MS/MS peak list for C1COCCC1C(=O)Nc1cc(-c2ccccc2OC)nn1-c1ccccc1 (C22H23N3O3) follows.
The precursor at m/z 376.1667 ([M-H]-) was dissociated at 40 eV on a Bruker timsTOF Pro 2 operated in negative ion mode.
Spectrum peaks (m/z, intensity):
118.030|3, 233.072|9, 249.090|6, 264.114|14, 276.078|100, 282.125|2, 361.143|9, 376.168|58
Ion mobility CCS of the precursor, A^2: 199.7
